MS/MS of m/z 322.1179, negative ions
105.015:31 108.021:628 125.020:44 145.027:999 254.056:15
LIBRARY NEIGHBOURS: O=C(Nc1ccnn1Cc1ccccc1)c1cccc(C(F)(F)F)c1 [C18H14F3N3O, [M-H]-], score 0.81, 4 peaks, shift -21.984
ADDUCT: [M-H]-
CANDIDATE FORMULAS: C13H26ClN3S2 (-1.5 ppm), C16H16F3N3O (+1.9 ppm), C15H27Cl2NS (+3.3 ppm); 41 CHNOPSFCl formulas within 10 ppm
FORMULA: C16H16F3N3O
FRAGMENTS: 145.027 C7H4F3-; 125.020 C7H3F2-; 108.021 C4H2N3O-; 105.015 C7H2F-
SMILES: O=C(Nc1ccnn1C1CCCC1)c1ccc(C(F)(F)F)cc1
INSTRUMENT: Bruker timsTOF Pro 2
COLLISION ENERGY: 60 eV
CCS: 174.9
